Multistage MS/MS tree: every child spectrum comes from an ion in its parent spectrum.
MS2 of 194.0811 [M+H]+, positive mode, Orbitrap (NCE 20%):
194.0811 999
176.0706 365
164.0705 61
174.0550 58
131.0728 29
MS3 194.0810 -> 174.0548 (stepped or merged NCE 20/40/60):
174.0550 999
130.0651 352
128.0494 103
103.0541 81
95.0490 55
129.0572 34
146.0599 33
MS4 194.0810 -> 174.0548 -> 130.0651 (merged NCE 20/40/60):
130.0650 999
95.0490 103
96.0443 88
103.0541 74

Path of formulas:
C10H12NO3+ -(H4O)-> C10H8NO2+ -(CO2)-> C9H8N+
MolecularFormula: C10H11NO3. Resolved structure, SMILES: O=C(O)c1ccnc(C2CCCO2)c1.
